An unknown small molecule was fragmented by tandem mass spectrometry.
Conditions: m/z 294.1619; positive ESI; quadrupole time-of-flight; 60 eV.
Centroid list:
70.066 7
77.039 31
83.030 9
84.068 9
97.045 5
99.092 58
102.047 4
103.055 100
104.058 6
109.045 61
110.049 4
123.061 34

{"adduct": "[M+H]+", "formula": "C15H20FN3O2", "smiles": "Fc1ccccc1CCC(=O)N1CCN(CC(N)=O)CC1"}
